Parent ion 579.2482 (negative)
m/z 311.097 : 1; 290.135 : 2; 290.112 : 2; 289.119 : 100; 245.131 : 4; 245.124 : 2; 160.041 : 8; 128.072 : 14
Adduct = [2M-H]-
Formula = C15H18N2O4
Rdbe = 8
Smiles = O=C(NCC(=O)N1CCC(C(=O)O)CC1)c1ccccc1
Instrument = Bruker timsTOF Pro 2
Collision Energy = 40 eV
Ccs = 240.2
